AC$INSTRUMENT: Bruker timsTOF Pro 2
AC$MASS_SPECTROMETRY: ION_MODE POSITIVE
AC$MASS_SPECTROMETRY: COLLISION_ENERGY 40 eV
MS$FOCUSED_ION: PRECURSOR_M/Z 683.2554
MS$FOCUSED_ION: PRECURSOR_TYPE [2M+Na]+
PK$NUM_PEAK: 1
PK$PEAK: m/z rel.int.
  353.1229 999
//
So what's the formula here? C16H18N4O4
